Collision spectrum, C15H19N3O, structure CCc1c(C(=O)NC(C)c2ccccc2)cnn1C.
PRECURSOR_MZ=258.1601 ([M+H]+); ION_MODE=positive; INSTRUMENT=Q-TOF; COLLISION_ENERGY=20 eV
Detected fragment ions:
83.0609 / 2
105.0703 / 73
111.0921 / 27
137.0714 / 26
154.0983 / 69
258.1605 / 100
CCS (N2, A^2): 168.0
